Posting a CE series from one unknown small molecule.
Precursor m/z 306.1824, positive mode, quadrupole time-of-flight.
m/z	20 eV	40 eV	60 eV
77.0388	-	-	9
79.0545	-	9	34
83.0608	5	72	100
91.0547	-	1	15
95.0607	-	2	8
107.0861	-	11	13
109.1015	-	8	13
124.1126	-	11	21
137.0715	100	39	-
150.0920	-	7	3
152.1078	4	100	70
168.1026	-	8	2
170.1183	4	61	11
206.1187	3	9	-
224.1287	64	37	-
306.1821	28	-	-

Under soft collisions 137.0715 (C7H9N2O+) leads; under hard collisions 83.0608 (C4H7N2+) leads.
1. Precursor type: [M+H]+
2. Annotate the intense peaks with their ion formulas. 224.1287 C12H18NO3+, 170.1183 C9H16NO2+, 152.1078 C9H14NO+, 137.0715 C7H9N2O+, 124.1126 C8H14N+, 109.1015 C8H13+, 107.0861 C8H11+, 91.0547 C7H7+
3. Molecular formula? C16H23N3O3
4. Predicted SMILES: OC(=O)C1CCN(C(=O)CCn2cc(C)cn2)C2CCCC12
5. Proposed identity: 1-[3-(4-methyl-1H-pyrazol-1-yl)propanoyl]-octahydro-1H-cyclopenta[b]pyridine-4-carboxylic acid
